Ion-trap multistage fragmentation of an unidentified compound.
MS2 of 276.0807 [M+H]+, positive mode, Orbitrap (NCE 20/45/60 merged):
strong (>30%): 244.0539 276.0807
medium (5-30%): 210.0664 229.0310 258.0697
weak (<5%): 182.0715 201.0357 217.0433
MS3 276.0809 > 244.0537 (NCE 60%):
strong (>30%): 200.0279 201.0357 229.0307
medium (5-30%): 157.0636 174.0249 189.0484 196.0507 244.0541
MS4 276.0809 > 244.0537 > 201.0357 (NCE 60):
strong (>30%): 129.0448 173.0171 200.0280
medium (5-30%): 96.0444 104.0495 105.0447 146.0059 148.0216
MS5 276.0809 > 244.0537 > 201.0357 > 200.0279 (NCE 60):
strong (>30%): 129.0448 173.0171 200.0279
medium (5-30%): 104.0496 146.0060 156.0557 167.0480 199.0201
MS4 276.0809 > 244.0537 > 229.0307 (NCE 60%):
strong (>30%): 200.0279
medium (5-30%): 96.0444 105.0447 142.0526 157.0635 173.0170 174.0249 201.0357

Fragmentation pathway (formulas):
C13H14N3O2S+ -(CH4O)-> C12H10N3OS+ -(CH3)-> C11H7N3OS+
Formula	C13H13N3O2S
Smiles	COc1cc(-c2ccccn2)nc(C=NO)c1SC
Name	Collismycin A
Main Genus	Streptomyces
